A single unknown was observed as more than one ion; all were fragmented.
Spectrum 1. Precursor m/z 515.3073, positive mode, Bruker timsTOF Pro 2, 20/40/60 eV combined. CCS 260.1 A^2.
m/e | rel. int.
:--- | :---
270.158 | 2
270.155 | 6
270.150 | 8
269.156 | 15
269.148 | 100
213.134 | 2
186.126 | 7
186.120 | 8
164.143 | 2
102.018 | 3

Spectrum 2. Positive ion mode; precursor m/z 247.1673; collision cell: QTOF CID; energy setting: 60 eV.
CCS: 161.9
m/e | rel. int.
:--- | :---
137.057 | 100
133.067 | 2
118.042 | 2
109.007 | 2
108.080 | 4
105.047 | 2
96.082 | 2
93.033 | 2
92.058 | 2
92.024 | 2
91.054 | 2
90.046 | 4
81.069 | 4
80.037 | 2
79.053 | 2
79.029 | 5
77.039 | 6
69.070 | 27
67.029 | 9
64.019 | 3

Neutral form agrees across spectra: 246.1590 from 515.3073 as [2M+Na]+, 246.1600 from 247.1673 as [M+H]+.
{"formula": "C12H18N6", "fragments": "from the [2M+Na]+ precursor, 269.148 C12H18N6Na+", "smiles": "CC1CCCC(Nc2ccc3nnnn3n2)C1C"}
